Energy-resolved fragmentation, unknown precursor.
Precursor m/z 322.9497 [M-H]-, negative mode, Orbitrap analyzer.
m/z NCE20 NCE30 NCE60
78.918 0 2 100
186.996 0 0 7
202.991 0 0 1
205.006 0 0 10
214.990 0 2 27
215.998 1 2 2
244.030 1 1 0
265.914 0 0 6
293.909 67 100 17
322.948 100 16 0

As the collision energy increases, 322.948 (C12H8BrN2O2S-) gives way to 78.918 (Br-) as the dominant ion.
Q: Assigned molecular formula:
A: C12H9BrN2O2S
Q: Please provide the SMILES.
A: CCOc1c(Br)ccc2c1sc1nc[nH]c(=O)c12
